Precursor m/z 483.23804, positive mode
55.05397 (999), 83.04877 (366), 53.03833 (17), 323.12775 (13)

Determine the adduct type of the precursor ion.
[M+H-H2O]+
Candidate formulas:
C28H36O8 (+0.6 ppm), C22H29FN10O3 (+1.0 ppm), C27H40ClF2O2P (-1.8 ppm), C18H37FN6O7S (-3.0 ppm), C16H31F3N10O5 (-3.5 ppm); 115 CHNOPSFCl formulas within 5 ppm
What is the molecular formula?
C28H36O8
Which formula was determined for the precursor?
C28H35O7+
Which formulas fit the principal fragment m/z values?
83.04877 C5H7O+; 55.05397 C4H7+
Chemotaxonomic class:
Tannins
NPClassifier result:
Shikimates and Phenylpropanoids > Lignans > Dibenzocyclooctadienes lignans
Propose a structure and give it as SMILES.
CC=C(C)C(=O)Oc1c(OC)c(OC)cc2c1-c1c(cc(OC)c(OC)c1OC)CC(C)(O)C(C)C2
Genus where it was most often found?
Schisandra
Instrument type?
Orbitrap ID-X
Energy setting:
NCE 60
